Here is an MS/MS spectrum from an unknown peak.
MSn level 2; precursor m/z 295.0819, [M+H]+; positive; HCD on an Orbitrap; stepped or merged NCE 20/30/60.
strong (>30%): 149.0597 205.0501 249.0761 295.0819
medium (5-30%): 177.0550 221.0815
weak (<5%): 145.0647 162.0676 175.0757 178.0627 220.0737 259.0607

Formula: C14H14O7
Smiles: OC(Cc1cc2cc(OC)cc(OC)c2c(=O)o1)C(=O)O
